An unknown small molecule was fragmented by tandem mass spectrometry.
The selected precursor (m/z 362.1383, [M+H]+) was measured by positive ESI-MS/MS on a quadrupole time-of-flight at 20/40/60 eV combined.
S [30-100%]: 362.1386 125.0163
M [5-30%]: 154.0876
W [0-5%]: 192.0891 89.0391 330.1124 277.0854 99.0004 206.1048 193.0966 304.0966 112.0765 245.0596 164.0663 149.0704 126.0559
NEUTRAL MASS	361.1306
DIAGNOSTIC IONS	125.0163 = chlorobenzyl
FORMULA	C17H20ClN5O2
RDBE	10
GROUPS	alcohol; methoxy; aniline nitrogen; benzene ring; pyrimidine; aryl chloride
SMILES	COCc1cc(N(CCCO)Cc2cccc(Cl)c2)n2ncnc2n1
